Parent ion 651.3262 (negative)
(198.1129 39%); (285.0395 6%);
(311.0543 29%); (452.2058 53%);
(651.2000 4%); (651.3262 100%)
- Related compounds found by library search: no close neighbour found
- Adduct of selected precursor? [M-H]-
- Neutral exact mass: 652.3360
- Give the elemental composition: C36H48N2O9
- Which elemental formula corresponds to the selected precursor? C36H47N2O9-
- Note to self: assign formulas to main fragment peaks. 452.2058 C26H30NO6-; 198.1129 C10H16NO3-
- What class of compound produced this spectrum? Carboxylic acids and derivatives
- Give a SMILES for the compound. COC1C=CC=CC=CCC(OC(=O)C(C)NC(=O)C2CCCCC2)C(C)C(O)C(C)=CCCC2=C(O)C(=O)C=C(NC(=O)C1)C2=O
- Compound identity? Hydroxymycotrienin A
- Instrument: Orbitrap ID-X
- Collision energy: NCE 20%
